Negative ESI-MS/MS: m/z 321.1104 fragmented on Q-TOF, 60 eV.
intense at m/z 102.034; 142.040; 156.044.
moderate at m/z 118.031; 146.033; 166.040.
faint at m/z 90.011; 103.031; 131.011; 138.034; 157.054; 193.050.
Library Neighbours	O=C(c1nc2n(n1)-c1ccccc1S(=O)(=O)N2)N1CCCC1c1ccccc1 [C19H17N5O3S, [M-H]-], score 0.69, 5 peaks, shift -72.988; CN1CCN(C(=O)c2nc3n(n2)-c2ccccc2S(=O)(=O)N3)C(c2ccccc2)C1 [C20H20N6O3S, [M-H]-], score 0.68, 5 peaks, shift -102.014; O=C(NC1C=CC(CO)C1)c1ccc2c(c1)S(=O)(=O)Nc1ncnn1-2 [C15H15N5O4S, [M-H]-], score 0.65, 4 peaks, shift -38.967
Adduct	[M-H]-
Candidate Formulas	C16H14N6O2 (-0.5 ppm), C13H23O7P (-1.4 ppm), C15H18F4O3 (-4.8 ppm), C10H16F2N6O4 (-7.6 ppm); 61 CHNOPSFCl formulas within 10 ppm
Formula	C16H14N6O2
Fragments	118.031 C7H4NO-, 102.034 C7H4N-
Name	6-[3-(1H-indazol-3-yl)-1,2,4-oxadiazol-5-yl]-2-propyl-2,3-dihydropyridazin-3-one
Smiles	CCCn1nc(-c2nc(-c3n[nH]c4ccccc34)no2)ccc1=O
